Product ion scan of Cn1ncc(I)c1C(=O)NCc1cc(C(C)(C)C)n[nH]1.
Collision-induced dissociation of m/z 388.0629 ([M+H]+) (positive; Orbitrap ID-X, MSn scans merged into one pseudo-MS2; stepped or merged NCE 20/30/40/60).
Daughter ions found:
strong (>30%): 122.0837 [C7H10N2+] 137.1072 [C8H13N2+]
medium (5-30%): 51.0229 53.0386 77.0385 95.0491 107.0603 [C6H7N2+] 121.0760 [C7H9N2+] 234.9361 [C5H4IN2O+]
weak (<5%): 65.0385 79.0541 81.0446 [C4H5N2+] 91.0542 93.0698 94.0525 155.1177
